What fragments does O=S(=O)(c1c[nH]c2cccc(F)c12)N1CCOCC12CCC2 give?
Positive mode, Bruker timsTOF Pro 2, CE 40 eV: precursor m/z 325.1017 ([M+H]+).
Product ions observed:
150.036 (int. 100) 134.041 (int. 21) [C8H5FN+] 198.003 (int. 20) [C8H5FNO2S+] 241.045 (int. 4) [C10H10FN2O2S+]
CCS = 164.2
